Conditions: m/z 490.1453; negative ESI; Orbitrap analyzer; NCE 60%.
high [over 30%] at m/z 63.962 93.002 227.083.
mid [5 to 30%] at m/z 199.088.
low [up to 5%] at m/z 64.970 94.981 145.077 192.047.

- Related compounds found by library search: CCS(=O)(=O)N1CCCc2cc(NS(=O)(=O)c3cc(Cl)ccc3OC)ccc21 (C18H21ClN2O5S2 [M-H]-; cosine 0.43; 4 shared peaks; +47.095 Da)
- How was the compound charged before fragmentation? [M+HCOO]-
- Suggest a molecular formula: C22H24FN3O4S
- Structure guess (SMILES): CCS(=O)(=O)N1CCCc2cc(NC(=O)C3CC(=O)N(c4ccc(F)cc4)C3)ccc21
